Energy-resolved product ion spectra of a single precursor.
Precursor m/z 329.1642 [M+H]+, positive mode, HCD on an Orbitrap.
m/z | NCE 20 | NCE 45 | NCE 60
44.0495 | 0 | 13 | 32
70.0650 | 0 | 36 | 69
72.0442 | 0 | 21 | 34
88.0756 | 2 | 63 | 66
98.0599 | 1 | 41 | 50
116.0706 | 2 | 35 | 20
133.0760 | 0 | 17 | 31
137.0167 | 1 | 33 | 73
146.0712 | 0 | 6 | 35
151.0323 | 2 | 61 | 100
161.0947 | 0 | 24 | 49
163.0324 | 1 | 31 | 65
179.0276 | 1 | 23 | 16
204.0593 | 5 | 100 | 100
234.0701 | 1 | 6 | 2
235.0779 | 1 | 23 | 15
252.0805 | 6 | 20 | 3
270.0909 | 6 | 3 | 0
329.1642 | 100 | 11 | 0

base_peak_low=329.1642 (C14H25N4O3S+); base_peak_high=151.0323 (C7H7N2S+)
Proposed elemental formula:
C14H24N4O3S
Annotated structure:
CC(C)NS(=O)(=O)c1cnccc1N1CCN(CCO)CC1
